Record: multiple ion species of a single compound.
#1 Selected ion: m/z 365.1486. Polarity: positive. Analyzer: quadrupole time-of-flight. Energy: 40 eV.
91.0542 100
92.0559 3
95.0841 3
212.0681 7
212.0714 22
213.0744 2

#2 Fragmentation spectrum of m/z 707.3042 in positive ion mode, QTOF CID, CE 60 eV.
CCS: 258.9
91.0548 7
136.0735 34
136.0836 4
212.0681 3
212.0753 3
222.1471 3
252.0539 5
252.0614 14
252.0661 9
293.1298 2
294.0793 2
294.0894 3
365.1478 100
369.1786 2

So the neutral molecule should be 342.1594 from 365.1486 as [M+Na]+; 342.1575 from 707.3042 as [2M+Na]+.
{"formula": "C19H22N2O4", "fragments": "from the [M+Na]+ precursor, 212.0714 C13H10NO2+; 212.0681 C11H11NNaO2+; 91.0542 C7H7+", "smiles": "CC(C)N(CCC(=O)O)C(=O)c1ccc(OCc2ccccc2)nc1", "name": "3-{1-[6-(benzyloxy)pyridin-3-yl]-N-(propan-2-yl)formamido}propanoic acid"}
